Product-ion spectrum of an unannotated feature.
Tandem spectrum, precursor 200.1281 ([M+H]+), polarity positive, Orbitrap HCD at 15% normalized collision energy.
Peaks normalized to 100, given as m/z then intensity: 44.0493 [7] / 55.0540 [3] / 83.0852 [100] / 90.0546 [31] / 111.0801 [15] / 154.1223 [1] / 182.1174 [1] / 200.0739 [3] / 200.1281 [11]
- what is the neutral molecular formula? C10H17NO3
- Propose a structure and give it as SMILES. CC(NC(=O)C1CCCCC1)C(=O)O
